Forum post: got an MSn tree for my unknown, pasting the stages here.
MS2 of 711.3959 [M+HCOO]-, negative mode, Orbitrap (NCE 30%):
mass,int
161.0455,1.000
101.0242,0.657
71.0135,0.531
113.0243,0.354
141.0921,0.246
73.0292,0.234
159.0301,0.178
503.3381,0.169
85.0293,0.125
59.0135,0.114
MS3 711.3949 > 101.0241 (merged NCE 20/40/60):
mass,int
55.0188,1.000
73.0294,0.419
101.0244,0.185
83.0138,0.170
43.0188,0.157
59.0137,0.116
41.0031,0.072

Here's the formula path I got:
C37H59O13- -(C33H54O10)-> C4H5O3-
Question: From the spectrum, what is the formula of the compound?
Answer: C36H58O11
Question: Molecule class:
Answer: Steroids and steroid derivatives / Steroidal glycosides
Question: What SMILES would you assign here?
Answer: CC(C)=CCC(O)C(C)(O)C1C(O)CC2(C)C3CC=C4C(CC(O)C(OC5OC(CO)C(O)C(O)C5O)C4(C)C)C3(C)C(=O)CC12C
